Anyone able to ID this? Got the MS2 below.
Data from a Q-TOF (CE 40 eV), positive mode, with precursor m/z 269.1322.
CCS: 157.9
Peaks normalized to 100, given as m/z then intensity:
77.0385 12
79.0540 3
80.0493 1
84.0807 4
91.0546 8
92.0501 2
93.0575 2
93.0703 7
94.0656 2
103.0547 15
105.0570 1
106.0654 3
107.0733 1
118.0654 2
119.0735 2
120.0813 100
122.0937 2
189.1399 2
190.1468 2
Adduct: [M+H]+
Neutral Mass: 268.1245
Precursor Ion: C13H21N2O2S+
Fragments: 120.0813 C8H10N+, 103.0547 C8H7+, 77.0385 C6H5+
Diagnostic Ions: 84.0807 = tetrahydropyridinium (piperidine type), 77.0385 = phenyl
Formula: C13H20N2O2S
Rdbe: 5
Groups: aniline nitrogen, sulfonamide, benzene ring, piperidine
Smiles: Cc1cccc(NS(=O)(=O)N2CCCCC2)c1C
